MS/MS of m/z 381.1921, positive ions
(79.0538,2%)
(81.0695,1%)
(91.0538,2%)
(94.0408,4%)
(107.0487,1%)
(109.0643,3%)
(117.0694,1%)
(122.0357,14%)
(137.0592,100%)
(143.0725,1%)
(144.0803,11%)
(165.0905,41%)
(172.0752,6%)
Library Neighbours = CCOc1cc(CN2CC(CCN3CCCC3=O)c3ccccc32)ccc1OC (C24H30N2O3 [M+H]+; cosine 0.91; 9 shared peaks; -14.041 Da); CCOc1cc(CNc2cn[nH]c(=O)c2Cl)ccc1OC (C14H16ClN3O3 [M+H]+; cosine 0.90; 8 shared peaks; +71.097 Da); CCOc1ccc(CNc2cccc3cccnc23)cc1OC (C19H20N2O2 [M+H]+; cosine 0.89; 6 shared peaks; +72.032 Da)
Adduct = [M+H]+
Candidate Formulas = C21H24N4O3 (0.0 ppm), C15H25N8O2P (+2.7 ppm), C18H31ClF2N2S (-4.3 ppm); 35 CHNOPSFCl formulas within 5 ppm
Formula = C21H24N4O3
Fragments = 165.0905 C10H13O2+, 137.0592 C8H9O2+
Groups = amide; methoxy; benzene ring
Smiles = CCOc1cc(CNC(=O)c2cn(-c3ccc(C)c(C)c3)nn2)ccc1OC
Instrument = Orbitrap ID-X
Collision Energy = NCE 60%
